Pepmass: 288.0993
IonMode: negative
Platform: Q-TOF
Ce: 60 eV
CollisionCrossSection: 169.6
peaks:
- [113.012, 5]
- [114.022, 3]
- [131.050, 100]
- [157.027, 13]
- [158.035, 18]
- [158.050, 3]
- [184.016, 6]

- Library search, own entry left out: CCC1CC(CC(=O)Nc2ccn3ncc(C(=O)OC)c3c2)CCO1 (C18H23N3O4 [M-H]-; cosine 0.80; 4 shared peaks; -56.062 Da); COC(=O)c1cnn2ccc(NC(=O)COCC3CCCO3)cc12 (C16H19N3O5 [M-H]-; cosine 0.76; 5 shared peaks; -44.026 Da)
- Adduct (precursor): [M-H]-
- What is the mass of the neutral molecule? 289.1063
- Formula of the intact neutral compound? C14H15N3O4
- Annotated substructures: ester, amide, methoxy, pyridine, pyrazole
- Putative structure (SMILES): c1(NC(=O)C2CCCO2)ccn2ncc(C(=O)OC)c2c1
- Give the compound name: methyl 5-[(2R)-oxolane-2-amido]pyrazolo[1,5-a]pyridine-3-carboxylate
